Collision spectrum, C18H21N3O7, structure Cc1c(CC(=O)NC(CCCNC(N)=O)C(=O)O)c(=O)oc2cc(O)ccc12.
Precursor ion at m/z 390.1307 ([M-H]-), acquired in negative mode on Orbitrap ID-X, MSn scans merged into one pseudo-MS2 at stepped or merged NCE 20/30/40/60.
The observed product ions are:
peak_list:
  187.039: 100  # C11H7O3-
  131.082: 90  # C5H11N2O2-
  215.034: 84  # C12H7O4-
  189.055: 31  # C11H9O3-
  143.050: 26  # C10H7O-
  174.087: 18  # C6H12N3O3-
  147.044: 15  # C9H7O2-
  159.045: 14  # C10H7O2-
